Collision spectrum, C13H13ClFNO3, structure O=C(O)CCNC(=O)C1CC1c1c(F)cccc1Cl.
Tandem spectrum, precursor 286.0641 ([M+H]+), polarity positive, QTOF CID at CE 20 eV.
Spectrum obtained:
mz_array <- c(134.0532, 162.0481, 169.0222, 197.0171, 226.0433, 268.0544)
intensity_array <- c(2, 7, 6, 100, 4, 11)
annotation <- c("C9H7F+", NA, "C9H7ClF+", "C10H7ClFO+", "C11H10ClFNO+", "C13H12ClFNO2+")
Ion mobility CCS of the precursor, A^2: 161.3
